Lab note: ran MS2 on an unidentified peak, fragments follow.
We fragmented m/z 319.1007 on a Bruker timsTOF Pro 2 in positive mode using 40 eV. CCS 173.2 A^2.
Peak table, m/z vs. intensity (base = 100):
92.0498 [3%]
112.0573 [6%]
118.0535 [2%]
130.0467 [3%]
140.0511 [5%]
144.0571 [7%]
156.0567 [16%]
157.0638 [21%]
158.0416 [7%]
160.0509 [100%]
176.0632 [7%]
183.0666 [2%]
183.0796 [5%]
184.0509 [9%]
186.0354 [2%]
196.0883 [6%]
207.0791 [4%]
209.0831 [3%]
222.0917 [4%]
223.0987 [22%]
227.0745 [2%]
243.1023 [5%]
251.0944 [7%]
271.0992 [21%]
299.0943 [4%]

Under [M+H]+, neutral M equals 319.1007 - 1.0073 = 318.0934 Da.
68 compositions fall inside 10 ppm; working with C15H12F2N4O2 (+1.9 ppm; RDBE 11).
Product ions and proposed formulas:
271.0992 C14H12FN4O+, loss of CHFO
243.1023 C13H12FN4+, loss of C2HFO2
160.0509 C8H6N3O+, loss of C7H7F2NO
158.0416 C7H6F2NO+, loss of C8H7N3O
140.0511 C7H7FNO+, loss of C8H6FN3O
Bond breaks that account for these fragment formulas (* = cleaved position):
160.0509 *C(=O)Nc1cccc2nccn12
158.0416 *c1oc(C2CC2)nc1C(F)F
Assigned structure c1ccc(NC(=O)c2oc(C3CC3)nc2C(F)F)n2ccnc12; molecular formula C15H12F2N4O2.
